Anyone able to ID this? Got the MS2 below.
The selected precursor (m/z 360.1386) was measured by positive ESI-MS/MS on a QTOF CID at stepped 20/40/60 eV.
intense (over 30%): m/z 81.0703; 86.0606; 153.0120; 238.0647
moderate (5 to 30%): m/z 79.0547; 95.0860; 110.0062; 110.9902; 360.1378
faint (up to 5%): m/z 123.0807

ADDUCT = [M+H]+
FORMULA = C18H21N3O3S
GROUPS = amide, morpholine, thiophene
SMILES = C(=O)(CC1C=CCCC1)N1CCOCC1c1nnc(-c2cccs2)o1
